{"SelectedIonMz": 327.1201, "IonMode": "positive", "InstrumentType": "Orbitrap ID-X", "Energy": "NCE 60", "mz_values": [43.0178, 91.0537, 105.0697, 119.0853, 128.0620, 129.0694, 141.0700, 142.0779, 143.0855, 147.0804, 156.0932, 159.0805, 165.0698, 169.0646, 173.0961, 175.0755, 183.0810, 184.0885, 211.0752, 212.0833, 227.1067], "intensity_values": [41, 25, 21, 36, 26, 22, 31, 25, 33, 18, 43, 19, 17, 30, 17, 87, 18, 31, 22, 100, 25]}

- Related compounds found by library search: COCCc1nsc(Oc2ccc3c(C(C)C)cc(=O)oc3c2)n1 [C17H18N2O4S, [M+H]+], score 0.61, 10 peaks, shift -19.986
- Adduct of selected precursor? [M+Na]+
- Composition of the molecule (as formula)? C17H20O5
- Which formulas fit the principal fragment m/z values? 212.0833 C14H12O2+; 175.0755 C11H11O2+; 43.0178 C2H3O+
- Which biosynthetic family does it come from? Terpenoids / Sesquiterpenoids
- Write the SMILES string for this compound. c1(C)coc2c1C(OC(C)=O)C1(C)C(C)CCC3OC31C2=O
- Name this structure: 1,10-Epoxydecompositin
- Organism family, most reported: Asteraceae
